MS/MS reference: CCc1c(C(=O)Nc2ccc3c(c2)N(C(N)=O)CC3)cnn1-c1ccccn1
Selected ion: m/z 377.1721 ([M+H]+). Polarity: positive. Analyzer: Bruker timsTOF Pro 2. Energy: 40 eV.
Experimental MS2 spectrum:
**> 30 %** 200.082 [C11H10N3O+]
**5–30 %** 172.087 [C10H10N3+], 174.103 [C10H12N3+]
**≤ 5 %** 133.076 [C8H9N2+], 145.076 [C9H9N2+], 155.060 [C10H7N2+]
Collision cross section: 184.3
